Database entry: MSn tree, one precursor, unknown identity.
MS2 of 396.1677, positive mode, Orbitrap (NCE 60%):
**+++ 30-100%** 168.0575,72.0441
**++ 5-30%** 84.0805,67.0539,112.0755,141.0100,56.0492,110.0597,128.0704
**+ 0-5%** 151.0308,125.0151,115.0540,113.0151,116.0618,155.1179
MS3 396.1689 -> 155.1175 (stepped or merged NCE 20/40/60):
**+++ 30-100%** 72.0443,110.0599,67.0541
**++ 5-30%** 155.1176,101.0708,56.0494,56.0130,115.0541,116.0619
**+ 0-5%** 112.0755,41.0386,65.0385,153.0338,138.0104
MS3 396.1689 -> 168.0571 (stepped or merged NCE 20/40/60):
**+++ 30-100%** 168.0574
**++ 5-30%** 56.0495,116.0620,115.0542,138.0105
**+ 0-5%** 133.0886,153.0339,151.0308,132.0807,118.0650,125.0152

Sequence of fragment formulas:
C19H27ClN3O4+ -(C11H12ClNO3)-> C8H15N2O+
C19H27ClN3O4+ -(C10H16N2O4)-> C9H11ClN+
Precursor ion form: [M+H]+. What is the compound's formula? C19H26ClN3O4. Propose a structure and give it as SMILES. CCC(NC(=O)C1CCN(C(=O)N(C)C)CC1)(C(=O)O)c1ccc(Cl)cc1.
